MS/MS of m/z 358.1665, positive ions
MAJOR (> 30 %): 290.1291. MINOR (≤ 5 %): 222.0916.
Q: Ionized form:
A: [M+H]+
Q: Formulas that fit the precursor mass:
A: C10H24FN7O4S (-0.6 ppm), C21H19N5O (+0.7 ppm), C15H24ClF4N3 (-0.7 ppm), C13H29ClN3O4P (+2.2 ppm), C16H19F4N5 (+4.4 ppm); 28 CHNOPSFCl formulas within 5 ppm
Q: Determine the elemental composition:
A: C21H19N5O
Q: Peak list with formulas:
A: 290.1291 C18H16N3O+
Q: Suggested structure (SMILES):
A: O=C(Nc1ccc(Cn2ccnc2)cc1)c1cccc(Cn2ccnc2)c1
Q: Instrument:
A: Orbitrap ID-X
Q: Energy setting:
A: 20% (normalized)
